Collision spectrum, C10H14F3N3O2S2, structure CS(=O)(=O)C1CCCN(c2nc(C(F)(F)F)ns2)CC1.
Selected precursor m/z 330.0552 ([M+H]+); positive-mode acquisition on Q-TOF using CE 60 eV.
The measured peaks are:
STRONG: 107.9725, 161.9938, 196.0157 [C5H5F3N3S+]
MEDIUM: 79.0553, 127.9784, 134.9828 [C3HF2N2S+], 147.9919, 154.9896 [C3H2F3N2S+], 167.9963, 182.0005 [C4H3F3N3S+], 188.0095, 208.0165
WEAK: 81.0710 [C6H9+], 96.0063, 96.0810 [C6H10N+], 111.0014 [C4H3N2S+], 176.0096, 179.9848 [C4HF3N3S+], 182.0746 [C8H12N3S+], 222.0295 [C7H7F3N3S+]
Ion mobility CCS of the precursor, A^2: 158.8
